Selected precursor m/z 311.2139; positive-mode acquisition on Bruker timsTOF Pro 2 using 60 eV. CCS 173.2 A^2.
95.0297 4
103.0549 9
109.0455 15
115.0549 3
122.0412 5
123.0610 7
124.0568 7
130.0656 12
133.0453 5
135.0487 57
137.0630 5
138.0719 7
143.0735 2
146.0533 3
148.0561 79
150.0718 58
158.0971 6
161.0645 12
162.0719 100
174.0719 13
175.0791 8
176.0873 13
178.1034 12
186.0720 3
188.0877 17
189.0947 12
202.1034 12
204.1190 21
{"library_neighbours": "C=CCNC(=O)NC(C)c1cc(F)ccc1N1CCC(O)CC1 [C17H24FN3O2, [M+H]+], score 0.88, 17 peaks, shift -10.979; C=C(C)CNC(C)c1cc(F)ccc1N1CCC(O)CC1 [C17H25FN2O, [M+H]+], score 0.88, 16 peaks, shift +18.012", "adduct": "[M+H]+", "formula": "C17H27FN2O2", "precursor_ion": "C17H28FN2O2+", "fragments": "204.1190 C13H15FN+; 162.0719 C10H9FN+; 150.0718 C9H9FN+; 148.0561 C9H7FN+; 135.0487 C8H6FN+", "name": "1-(4-fluoro-2-{1-[(1-hydroxybutan-2-yl)amino]ethyl}phenyl)piperidin-4-ol", "smiles": "CCC(CO)NC(C)c1cc(F)ccc1N1CCC(O)CC1"}
